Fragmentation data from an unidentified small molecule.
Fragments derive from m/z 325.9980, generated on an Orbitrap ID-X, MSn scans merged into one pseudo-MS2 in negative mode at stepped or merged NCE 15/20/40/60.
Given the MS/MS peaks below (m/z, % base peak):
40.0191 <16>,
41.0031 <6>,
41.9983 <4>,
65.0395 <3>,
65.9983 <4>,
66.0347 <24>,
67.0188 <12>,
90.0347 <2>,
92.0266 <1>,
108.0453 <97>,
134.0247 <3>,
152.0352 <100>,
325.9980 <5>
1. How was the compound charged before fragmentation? [M-H]-
2. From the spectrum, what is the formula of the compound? C14H11Cl2NO4
3. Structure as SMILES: O=C(O)c1ccc(NCc2cc(Cl)cc(Cl)c2O)cc1O
